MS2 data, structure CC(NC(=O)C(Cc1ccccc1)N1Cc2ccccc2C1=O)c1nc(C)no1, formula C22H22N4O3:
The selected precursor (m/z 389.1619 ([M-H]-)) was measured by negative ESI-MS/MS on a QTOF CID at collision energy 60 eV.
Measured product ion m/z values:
mz,intensity,formula
77.0383,29,C6H5-
102.0341,21,C7H4N-
104.0510,47,C7H6N-
105.0335,44,C7H5O-
111.0205,21,
112.0271,59,
131.0365,53,
132.0462,999,C8H6NO-
144.0452,55,C9H6NO-
157.0527,102,
158.0593,83,
172.0849,25,
183.0550,72,
197.0343,28,
CCS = 196.5
